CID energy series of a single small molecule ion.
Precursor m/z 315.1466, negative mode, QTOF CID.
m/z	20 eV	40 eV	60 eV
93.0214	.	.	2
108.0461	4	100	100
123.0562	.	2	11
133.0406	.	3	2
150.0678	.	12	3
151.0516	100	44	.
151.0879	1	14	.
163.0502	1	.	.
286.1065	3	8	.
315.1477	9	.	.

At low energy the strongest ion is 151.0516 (C7H7N2O2-), but at high energy 108.0461 (C6H6NO-) outgrows it.
What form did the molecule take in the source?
[M-H]-
Assigned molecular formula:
C16H20N4O3
Putative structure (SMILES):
CCc1n[nH]c(=O)c(CNC(=O)c2cc(C)cc(O)n2)c1CC
